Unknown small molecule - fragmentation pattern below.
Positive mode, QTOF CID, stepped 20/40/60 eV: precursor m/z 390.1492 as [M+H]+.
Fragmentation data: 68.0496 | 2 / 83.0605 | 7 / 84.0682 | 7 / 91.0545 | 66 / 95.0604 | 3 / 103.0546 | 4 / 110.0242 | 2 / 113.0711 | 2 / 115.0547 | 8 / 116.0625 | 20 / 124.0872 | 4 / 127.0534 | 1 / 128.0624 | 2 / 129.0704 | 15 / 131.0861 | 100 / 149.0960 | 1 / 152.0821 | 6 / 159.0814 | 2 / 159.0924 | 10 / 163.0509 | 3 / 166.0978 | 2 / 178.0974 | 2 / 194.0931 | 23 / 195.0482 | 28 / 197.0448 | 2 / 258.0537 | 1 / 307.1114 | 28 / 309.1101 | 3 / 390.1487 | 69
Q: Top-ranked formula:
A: C19H23N3O4S
Q: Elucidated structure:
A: C1CN(C(=O)c2cc(C)on2)CCN1S(=O)(=O)c1ccc2c(c1)CCCC2
